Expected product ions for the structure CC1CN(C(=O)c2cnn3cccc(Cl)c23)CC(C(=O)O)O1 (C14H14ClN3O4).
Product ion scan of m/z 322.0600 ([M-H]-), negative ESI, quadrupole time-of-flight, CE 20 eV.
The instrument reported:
'144.0669','104' C6H10NO3-
'151.0075','154' C7H4ClN2-
'176.0020','21' C8H3ClN3-
'190.0178','53' C9H5ClN3-
'234.0446','429' C11H9ClN3O-
'278.0708','180' C13H13ClN3O2-
'322.0605','1000' C14H13ClN3O4-
Collision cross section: 178.3
